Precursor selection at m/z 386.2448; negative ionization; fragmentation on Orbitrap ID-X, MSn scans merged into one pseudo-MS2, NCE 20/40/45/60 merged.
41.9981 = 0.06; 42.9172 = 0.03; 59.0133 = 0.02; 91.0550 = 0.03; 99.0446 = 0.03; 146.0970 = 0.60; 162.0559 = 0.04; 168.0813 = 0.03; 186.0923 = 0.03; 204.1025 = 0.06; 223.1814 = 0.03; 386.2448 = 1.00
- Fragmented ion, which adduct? [M-H]-
- neutral_monoisotopic_mass: 387.2522
- Proposed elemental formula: C22H33N3O3
- Can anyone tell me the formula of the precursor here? C22H32N3O3-
- MS2 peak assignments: 204.1025 C12H14NO2-, 186.0923 C12H12NO-, 162.0559 C9H8NO2-, 146.0970 C10H12N-, 41.9981 CNO-
- double_bond_equivalents: 8
- Output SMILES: CC1OCC(=O)N(Cc2ccccc2)C1C(=O)NC1CC(C)(C)NC(C)(C)C1
